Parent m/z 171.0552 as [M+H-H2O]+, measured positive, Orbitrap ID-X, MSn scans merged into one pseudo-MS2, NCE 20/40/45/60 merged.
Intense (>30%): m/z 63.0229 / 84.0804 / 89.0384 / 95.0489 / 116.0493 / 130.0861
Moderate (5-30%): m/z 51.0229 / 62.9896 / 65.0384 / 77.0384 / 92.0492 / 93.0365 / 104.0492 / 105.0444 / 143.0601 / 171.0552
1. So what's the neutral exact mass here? 188.0586
2. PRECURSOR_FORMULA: C10H7N2O+
3. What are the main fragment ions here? 143.0601 C9H7N2+; 77.0384 C6H5+
4. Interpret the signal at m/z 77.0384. C6H5+
5. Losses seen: CO (carbon monoxide) to 143.0601
6. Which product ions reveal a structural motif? 77.0384 = phenyl
7. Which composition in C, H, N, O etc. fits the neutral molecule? C10H8N2O2
8. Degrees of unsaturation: 8
9. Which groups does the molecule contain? carboxylic acid, benzene ring, imidazole
10. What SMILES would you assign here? n1cn(-c2ccccc2)cc1C(=O)O
